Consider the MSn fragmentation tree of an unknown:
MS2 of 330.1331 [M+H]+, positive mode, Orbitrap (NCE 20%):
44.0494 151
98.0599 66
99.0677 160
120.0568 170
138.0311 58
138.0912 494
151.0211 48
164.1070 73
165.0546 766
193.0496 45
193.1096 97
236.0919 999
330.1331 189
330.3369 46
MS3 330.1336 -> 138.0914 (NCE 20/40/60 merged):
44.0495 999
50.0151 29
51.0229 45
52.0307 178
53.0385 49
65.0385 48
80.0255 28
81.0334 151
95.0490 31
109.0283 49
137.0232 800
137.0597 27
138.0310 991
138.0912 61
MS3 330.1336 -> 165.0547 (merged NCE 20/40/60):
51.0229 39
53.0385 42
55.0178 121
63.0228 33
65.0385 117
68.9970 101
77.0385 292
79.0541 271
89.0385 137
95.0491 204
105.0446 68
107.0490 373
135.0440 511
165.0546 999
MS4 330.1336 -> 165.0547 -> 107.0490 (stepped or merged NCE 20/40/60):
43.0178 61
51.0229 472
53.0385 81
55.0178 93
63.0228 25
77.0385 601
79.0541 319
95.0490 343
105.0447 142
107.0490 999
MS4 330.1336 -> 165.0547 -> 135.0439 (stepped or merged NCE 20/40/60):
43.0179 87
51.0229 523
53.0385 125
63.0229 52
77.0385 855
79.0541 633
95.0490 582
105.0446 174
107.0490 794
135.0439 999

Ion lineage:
C18H20NO5+ -(C10H8O4)-> C8H12NO+
C18H20NO5+ -(C9H11NO2)-> C9H9O3+ -(C2H2O2)-> C7H7O+
C18H20NO5+ -(C9H11NO2)-> C9H9O3+ -(CH2O)-> C8H7O2+
- Based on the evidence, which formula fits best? C18H19NO5
- Structure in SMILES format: c1cc(OC(C)C(=O)NCCOc2ccccc2)cc2c1OCO2
